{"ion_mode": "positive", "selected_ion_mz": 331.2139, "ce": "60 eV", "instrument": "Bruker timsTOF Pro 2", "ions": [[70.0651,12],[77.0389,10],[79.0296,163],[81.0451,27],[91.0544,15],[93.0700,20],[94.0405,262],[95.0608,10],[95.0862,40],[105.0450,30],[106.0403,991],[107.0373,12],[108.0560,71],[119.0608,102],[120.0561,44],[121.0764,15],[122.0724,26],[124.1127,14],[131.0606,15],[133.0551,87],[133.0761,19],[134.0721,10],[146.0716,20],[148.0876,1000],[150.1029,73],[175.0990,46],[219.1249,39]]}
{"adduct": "[M+H]+", "formula": "C18H26N4O2", "groups": "amide, aniline nitrogen, pyrrolidine, pyrimidine", "smiles": "O=C(c1ccnc(N2CCCC2)n1)N1CCOCC2(CCCC2)C1", "name": "10-[2-(pyrrolidin-1-yl)pyrimidine-4-carbonyl]-7-oxa-10-azaspiro[4.6]undecane"}
